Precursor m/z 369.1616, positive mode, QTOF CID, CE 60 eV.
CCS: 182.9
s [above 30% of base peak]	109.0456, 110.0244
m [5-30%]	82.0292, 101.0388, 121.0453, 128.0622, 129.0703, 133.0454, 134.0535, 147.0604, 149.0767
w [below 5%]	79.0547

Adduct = [M+H]+
Neutral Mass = 368.1536
Precursor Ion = C21H22FN2O3+
Fragments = 149.0767 C10H10F+, 121.0453 C8H6F+, 109.0456 C7H6F+
Diagnostic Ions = 109.0456 = fluorobenzyl
Formula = C21H21FN2O3
Rdbe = 12
Groups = amide; imide; benzene ring; aryl fluoride
Smiles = N(CC1(c2cccc(F)c2)CC1)C(=O)CN1C(=O)C2C3C=CC(C3)C2C1=O
